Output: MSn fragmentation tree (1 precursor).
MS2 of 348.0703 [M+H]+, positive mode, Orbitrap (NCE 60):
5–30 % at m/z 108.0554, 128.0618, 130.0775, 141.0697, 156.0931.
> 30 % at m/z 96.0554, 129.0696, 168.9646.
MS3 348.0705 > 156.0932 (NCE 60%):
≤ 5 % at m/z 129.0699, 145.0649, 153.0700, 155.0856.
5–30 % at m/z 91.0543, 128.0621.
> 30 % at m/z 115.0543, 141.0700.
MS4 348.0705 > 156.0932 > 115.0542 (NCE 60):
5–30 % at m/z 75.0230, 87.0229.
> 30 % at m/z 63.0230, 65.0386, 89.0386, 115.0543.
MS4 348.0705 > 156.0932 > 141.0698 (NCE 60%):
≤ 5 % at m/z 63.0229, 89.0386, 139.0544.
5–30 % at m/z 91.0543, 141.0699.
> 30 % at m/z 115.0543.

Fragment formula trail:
C16H19BrN3O+ -(C4H7BrN3O)-> C12H12+ -(C3H5)-> C9H7+
C16H19BrN3O+ -(C4H7BrN3O)-> C12H12+ -(CH3)-> C11H9+
What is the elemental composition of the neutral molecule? C16H18BrN3O
SMILES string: Brc1cccc(C2(CNc3ncccn3)CCOCC2)c1
